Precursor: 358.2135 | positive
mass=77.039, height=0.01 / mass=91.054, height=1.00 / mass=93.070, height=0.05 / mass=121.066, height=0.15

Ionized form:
[M+H]+
Which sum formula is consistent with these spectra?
C20H27N3O3
What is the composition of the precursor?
C20H28N3O3+
Note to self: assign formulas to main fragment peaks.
121.066 C8H9O+, 93.070 C7H9+, 91.054 C7H7+
Which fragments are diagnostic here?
91.054 = benzyl/tropylium
Functional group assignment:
methoxy; urea; benzene ring
In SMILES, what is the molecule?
CCc1noc(CC)c1CNC(=O)N(Cc1ccccc1OC)C1CC1
Instrument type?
Bruker timsTOF Pro 2
CE:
60 eV
CCS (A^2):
186.2
